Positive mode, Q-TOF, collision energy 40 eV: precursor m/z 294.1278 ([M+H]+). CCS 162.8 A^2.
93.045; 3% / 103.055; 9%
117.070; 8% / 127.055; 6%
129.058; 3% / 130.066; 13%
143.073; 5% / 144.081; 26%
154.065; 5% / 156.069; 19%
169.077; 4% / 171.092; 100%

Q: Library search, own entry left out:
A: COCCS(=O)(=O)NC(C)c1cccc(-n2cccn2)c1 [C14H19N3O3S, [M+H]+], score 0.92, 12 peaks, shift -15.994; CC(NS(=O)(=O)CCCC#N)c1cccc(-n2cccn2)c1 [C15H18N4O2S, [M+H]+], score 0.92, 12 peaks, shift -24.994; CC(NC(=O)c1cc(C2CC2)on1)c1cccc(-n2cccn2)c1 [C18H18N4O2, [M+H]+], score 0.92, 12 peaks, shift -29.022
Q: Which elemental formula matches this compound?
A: C14H19N3O2S
Q: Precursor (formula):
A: C14H20N3O2S+
Q: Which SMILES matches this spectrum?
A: CCCS(=O)(=O)NC(C)c1cccc(-n2cccn2)c1
